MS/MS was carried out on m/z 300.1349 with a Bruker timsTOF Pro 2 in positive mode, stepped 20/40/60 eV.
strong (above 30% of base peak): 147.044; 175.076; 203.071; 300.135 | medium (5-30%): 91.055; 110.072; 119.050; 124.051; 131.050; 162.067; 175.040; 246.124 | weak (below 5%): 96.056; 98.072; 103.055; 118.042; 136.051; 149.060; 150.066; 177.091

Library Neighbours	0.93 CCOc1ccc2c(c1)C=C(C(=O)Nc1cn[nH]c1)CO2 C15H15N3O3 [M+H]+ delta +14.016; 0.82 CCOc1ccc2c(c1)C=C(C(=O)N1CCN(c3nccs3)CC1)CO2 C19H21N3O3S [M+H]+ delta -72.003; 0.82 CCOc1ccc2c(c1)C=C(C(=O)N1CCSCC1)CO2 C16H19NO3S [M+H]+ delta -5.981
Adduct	[M+H]+
Candidate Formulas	C16H17N3O3 (+2.1 ppm), C11H23FNO5P (-7.2 ppm), C13H21N3O3S (-9.2 ppm); 31 CHNOPSFCl formulas within 10 ppm
Formula	C16H17N3O3
Rdbe	10
Smiles	c1cc2c(cc1OCC)C=C(C(=O)Nc1cnn(C)c1)CO2
